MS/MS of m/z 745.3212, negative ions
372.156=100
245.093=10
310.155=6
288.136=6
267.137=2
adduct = [2M-H]-
formula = C19H23N3O5
smiles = CC(C)(C)c1noc(-c2ccccc2C(=O)N2CCOC(CC(=O)O)C2)n1
instrument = Bruker timsTOF Pro 2
collision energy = 40 eV
ccs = 267.8
